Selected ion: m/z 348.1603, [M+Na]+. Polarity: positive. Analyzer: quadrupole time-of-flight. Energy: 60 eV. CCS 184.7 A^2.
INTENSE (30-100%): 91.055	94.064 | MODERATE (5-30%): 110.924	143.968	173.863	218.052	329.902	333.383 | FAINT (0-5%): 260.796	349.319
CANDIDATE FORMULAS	C17H27NO3S (-0.3 ppm), C18H20FN5 (+2.5 ppm), C15H24FN5S (-7.9 ppm); 26 CHNOPSFCl formulas within 10 ppm
FORMULA	C17H27NO3S
FRAGMENTS	94.064 C6H8N+, 91.055 C7H7+
RDBE	5
SMILES	O=C(C1CC12CCS(=O)(=O)CC2)N1CCCC1C1CCCC1
